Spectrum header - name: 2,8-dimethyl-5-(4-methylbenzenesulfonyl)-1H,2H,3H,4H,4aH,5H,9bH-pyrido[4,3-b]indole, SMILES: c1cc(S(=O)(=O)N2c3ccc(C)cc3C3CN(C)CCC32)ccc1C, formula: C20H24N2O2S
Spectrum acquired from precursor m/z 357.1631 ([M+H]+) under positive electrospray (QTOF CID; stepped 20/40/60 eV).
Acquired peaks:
strong (>30%): 357.1638 [C20H25N2O2S+] 202.1471 [C13H18N2+]
medium (5-30%): 187.1228 [C12H15N2+] 172.1105 [C12H14N+] 158.0969 [C11H12N+] 144.0811 [C10H10N+] 133.0890 [C9H11N+]
weak (<5%): 201.1389 [C13H17N2+] 171.1039 [C12H13N+] 170.0970 [C12H12N+] 146.0959 [C10H12N+] 132.0807 [C9H10N+] 131.0745 [C9H9N+]
CCS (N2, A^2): 184.3
